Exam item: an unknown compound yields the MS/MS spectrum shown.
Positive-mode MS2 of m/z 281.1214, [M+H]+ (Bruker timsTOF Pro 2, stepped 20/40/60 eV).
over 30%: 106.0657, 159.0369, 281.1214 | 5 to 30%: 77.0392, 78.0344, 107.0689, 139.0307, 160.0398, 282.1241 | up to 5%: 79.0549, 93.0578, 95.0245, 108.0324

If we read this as [M+H]+, the neutral should be 281.1214 - 1.0073 = 280.1141 Da.
Mass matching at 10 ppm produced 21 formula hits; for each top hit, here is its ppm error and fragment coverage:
C13H14F2N4O +2.0 ppm, 94%
C10H15F3N4O2 -2.1 ppm, 90%
C11H19F2N2O2P -3.9 ppm, 92%
C9H21N4O2PS +6.6 ppm, 94%
C8H17FN6O2S +8.4 ppm, 92%
Equal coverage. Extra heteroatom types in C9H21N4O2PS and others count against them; C13H14F2N4O stands (+2.0 ppm, RDBE 8).
Fragment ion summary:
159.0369 C6H5F2N2O+, loss of C7H10N2
139.0307 C6H4FN2O+, loss of C7H11FN2
108.0324 C5H4N2O+, loss of C8H11F2N2
95.0245 C4H3N2O+, loss of C9H12F2N2
78.0344 C5H4N+, loss of C8H11F2N3O
Identified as O=C(NCCc1cccnc1)c1ccn(CC(F)F)n1 (molecular formula C13H14F2N4O).
